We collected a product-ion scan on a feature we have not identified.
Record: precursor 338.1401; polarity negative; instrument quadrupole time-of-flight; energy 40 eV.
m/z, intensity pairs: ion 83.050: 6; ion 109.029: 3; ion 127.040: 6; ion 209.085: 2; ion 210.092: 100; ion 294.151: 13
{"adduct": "[M-H]-", "formula": "C20H21NO4", "smiles": "CC(C)(CC(=O)Nc1cccc(-c2ccc3c(c2)CCO3)c1)C(=O)O", "name": "3-{[3-(2,3-dihydro-1-benzofuran-5-yl)phenyl]carbamoyl}-2,2-dimethylpropanoic acid"}
